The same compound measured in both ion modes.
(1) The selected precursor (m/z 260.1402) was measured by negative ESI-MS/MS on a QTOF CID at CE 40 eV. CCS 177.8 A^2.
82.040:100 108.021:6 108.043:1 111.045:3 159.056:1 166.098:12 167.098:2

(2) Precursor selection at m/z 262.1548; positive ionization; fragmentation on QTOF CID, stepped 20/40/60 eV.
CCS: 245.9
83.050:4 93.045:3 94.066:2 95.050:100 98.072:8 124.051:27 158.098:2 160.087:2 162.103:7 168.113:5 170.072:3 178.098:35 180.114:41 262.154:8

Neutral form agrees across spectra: 261.1475 from 260.1402 as [M-H]-; 261.1475 from 262.1548 as [M+H]+.
FORMULA	C14H19N3O2
FRAGMENTS	from the [M+H]+ precursor, 180.114 C9H14N3O+; 178.098 C9H12N3O+; 124.051 C5H6N3O+; 98.072 C4H8N3+; 95.050 C6H7O+
SMILES	o1c(C)ccc1Cn1nccc1NC(=O)CC(C)C
